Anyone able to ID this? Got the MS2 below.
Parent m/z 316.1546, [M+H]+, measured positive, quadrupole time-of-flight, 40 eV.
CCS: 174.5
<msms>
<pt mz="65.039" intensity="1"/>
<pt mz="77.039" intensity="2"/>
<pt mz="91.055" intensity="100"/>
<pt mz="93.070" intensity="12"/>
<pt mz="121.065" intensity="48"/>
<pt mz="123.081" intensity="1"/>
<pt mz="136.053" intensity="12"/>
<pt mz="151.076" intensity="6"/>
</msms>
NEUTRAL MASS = 315.1471
PRECURSOR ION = C18H22NO4+
FRAGMENTS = 151.076 C9H11O2+, 136.053 C8H8O2+, 121.065 C8H9O+, 93.070 C7H9+, 91.055 C7H7+
DIAGNOSTIC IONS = 91.055 = benzyl/tropylium
FORMULA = C18H21NO4
RDBE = 9
GROUPS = amide; methoxy; benzene ring
SMILES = COc1ccccc1CNC(=O)COc1ccc(C)cc1OC
